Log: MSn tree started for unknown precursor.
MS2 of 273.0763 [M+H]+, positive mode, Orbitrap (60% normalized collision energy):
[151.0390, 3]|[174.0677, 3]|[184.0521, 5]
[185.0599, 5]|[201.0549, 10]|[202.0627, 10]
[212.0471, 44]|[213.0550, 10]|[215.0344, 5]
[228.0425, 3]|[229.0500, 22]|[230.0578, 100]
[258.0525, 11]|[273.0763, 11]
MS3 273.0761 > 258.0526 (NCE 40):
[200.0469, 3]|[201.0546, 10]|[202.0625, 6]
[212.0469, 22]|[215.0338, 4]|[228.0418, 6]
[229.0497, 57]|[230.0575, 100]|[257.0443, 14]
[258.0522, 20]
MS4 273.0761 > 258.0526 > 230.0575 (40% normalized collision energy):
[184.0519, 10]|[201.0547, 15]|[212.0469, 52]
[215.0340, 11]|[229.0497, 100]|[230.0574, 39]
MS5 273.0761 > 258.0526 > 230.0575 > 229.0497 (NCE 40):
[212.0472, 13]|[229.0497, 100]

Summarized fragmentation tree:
C15H13O5+ -(CH3)-> C14H10O5+ -(CO)-> C13H10O4+ -(H)-> C13H9O4+
Question: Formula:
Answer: C15H12O5
Question: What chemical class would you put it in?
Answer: Organoheterocyclic compounds > Benzopyrans > 1-benzopyrans
Question: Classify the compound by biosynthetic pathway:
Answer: Polyketides > Xanthones > Methyl xanthones
Question: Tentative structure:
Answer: COc1cc(O)c2c(=O)c3c(C)cc(O)cc3oc2c1
Question: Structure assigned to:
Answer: Griseoxanthone C
Question: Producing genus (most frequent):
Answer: Penicillium
